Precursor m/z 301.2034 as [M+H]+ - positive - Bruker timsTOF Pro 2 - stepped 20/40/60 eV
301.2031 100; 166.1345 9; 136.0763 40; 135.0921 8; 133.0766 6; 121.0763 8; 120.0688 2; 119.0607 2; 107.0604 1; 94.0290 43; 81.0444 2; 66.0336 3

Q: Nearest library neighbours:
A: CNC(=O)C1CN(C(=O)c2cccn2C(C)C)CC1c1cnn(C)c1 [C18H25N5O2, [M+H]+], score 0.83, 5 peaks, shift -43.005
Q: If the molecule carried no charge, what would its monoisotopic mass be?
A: 300.1950
Q: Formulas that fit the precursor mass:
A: C15H29N2O2P (-1.8 ppm), C17H24N4O (+3.7 ppm), C16H28O5 (+8.2 ppm); 11 CHNOPSFCl formulas within 10 ppm
Q: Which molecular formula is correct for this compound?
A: C17H24N4O
Q: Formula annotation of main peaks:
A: 166.1345 C9H16N3+, 136.0763 C8H10NO+, 94.0290 C5H4NO+
Q: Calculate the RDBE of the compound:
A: 8
Q: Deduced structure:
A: CC(C)n1cccc1C(=O)N(C)CC1CCc2nccn2C1
